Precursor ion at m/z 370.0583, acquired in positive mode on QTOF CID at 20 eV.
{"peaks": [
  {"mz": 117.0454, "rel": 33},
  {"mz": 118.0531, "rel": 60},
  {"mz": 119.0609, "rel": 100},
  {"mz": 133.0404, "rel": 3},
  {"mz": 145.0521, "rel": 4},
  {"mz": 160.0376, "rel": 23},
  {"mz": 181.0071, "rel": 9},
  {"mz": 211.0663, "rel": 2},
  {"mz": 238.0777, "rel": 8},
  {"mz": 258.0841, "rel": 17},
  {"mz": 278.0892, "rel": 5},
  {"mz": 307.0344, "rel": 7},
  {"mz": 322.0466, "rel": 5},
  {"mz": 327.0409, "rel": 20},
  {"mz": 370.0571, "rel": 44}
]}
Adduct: [M+H]+
Formula: C14H10F3N5O2S
Fragments: 160.0376 C7H5F3N+
Rdbe: 11
Name: 3-(1H-1,2,3,4-tetrazol-1-yl)-N-[3-(trifluoromethyl)phenyl]benzene-1-sulfonamide
Smiles: n1(-c2cccc(S(=O)(=O)Nc3cccc(C(F)(F)F)c3)c2)cnnn1
